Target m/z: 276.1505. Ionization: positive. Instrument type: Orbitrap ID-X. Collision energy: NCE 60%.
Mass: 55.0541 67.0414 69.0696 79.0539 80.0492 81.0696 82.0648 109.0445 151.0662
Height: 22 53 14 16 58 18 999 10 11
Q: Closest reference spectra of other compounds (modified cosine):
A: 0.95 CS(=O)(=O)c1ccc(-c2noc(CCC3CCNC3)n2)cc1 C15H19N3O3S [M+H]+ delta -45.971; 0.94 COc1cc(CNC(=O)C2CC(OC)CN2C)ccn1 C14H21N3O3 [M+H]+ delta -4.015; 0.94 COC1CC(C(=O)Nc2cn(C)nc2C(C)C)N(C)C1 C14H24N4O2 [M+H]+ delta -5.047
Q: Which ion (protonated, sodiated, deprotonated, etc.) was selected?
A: [M+H]+
Q: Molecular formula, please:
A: C15H18FN3O
Q: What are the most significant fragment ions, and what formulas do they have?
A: 82.0648 C5H8N+; 67.0414 C4H5N+
Q: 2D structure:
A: Cc1ccc(-c2noc(CCC3CCNC3)n2)cc1F
